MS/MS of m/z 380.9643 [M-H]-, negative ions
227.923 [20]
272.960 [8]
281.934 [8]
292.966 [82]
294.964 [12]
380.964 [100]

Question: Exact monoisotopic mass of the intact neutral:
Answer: 381.9711
Question: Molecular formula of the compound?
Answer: C11H10BrF3N4OS
Question: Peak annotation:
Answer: 281.934 C9H5BrN3OS-; 227.923 C6H3BrN3S-
Question: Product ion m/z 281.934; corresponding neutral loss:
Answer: C2H4F3N
Question: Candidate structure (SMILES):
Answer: CC(Sc1nc2cc(Br)cnc2[nH]1)C(=O)NCC(F)(F)F
Question: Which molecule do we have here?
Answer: 2-({6-bromo-3H-imidazo[4,5-b]pyridin-2-yl}sulfanyl)-N-(2,2,2-trifluoroethyl)propanamide
Question: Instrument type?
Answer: Bruker timsTOF Pro 2
Question: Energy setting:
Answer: 20 eV
Question: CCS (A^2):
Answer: 170.3
